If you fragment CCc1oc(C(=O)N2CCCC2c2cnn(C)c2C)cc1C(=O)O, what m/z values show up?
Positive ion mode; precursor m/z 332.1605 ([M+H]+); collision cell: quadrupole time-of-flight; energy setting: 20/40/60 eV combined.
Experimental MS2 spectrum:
INTENSE [>30%]: 167.0344 332.1613
MODERATE [5-30%]: 236.0924 314.1507 149.0234 149.1078
FAINT [<5%]: 93.0341 109.0766
